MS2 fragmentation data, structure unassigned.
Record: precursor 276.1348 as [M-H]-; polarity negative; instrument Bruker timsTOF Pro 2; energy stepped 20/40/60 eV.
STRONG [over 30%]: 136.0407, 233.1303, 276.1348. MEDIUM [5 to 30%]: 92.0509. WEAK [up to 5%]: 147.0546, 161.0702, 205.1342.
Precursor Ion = C14H18N3O3-
Neutral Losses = CHNO (isocyanic acid) to 233.1303
Formula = C14H19N3O3
Rdbe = 7
Smiles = CC1(C)COCCN1C(=O)c1cccc(NC(N)=O)c1
